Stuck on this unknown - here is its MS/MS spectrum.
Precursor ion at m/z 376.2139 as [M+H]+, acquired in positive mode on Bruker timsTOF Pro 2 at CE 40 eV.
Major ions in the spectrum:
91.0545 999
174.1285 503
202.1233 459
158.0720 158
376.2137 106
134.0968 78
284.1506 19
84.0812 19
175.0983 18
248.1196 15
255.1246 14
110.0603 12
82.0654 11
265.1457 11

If [M+H]+ is correct, the neutral compound is 376.2139 - 1.0073 = 375.2066 Da.
formula_candidates=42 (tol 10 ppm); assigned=C22H25N5O; error=+1.9 ppm; rdbe=13
Which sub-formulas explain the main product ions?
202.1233 C13H16NO+, loss of C9H10N4
174.1285 C12H16N+, loss of C10H10N4O
158.0720 C9H8N3+, loss of C13H18N2O
134.0968 C9H12N+, loss of C13H14N4O
91.0545 C7H7+, loss of C15H19N5O; benzyl/tropylium
Which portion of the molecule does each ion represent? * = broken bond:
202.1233 *C(=O)C1CCCN(Cc2ccccc2)C1
174.1285 *C1CCCN(Cc2ccccc2)C1
158.0720 *Cc1cccc(-n2cncn2)c1
91.0545 *Cc1ccccc1
Hence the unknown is O=C(NCc1cccc(-n2cncn2)c1)C1CCCN(Cc2ccccc2)C1, corresponding to C22H25N5O.
